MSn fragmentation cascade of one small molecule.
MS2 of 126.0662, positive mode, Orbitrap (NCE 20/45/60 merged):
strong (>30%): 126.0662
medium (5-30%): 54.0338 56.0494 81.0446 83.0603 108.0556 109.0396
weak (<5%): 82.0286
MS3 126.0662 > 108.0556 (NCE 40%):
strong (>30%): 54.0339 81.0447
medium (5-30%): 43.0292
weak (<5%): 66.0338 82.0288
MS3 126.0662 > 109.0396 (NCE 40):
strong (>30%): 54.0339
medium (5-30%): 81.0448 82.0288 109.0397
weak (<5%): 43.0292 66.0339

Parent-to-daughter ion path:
C5H8N3O+ -(H2O)-> C5H6N3+
C5H8N3O+ -(H3N)-> C5H5N2O+
PRECURSOR_TYPE:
[M+H]+
Provide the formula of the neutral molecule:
C5H7N3O
Structural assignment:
Cc1cnc(=O)[nH]c1N
What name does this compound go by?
5-Methylcytosine
